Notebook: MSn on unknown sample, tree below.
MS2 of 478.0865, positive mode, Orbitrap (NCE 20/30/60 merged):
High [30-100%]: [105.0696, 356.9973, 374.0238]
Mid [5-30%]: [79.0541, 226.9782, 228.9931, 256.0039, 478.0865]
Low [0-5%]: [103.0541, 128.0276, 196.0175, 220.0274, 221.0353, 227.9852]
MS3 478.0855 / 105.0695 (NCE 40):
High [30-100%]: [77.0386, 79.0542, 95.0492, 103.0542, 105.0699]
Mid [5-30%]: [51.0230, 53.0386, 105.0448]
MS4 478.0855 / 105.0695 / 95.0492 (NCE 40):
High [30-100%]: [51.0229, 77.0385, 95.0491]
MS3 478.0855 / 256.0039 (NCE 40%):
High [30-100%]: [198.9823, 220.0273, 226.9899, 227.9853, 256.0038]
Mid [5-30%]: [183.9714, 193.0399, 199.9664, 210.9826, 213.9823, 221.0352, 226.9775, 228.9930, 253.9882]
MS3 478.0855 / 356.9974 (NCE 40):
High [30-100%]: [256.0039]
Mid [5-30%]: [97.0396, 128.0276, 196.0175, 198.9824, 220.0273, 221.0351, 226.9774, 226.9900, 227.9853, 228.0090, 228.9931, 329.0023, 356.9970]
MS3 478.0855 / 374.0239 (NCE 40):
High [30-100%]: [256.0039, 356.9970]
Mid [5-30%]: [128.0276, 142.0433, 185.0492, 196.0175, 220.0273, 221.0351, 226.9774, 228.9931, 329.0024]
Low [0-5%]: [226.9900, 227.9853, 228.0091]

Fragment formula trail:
C21H22Cl2N5O2S+, minus C13H13Cl2N5O2S gives C8H9+
C21H22Cl2N5O2S+, minus C8H11N gives C13H11Cl2N4O2S+
C21H22Cl2N5O2S+, minus C8H8 gives C13H14Cl2N5O2S+
Ionized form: [M+H]+
Formula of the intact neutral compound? C21H21Cl2N5O2S
Putative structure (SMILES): CC(NC(=O)CSc1nnc(CC(=O)Nc2ccc(Cl)c(Cl)c2)n1C)c1ccccc1
